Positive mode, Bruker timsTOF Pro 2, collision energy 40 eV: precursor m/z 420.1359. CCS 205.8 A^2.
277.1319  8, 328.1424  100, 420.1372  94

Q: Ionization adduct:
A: [M+Na]+
Q: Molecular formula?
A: C21H23N3O3S
Q: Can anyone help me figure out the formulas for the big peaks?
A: 328.1424 C19H19N3NaO+
Q: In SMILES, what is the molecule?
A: c1cccc2c1c(C(=O)NCCN1CCCS1(=O)=O)cn2Cc1ccccc1
Q: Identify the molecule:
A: 1-benzyl-N-[2-(1,1-dioxo-1lambda6,2-thiazolidin-2-yl)ethyl]-1H-indole-3-carboxamide
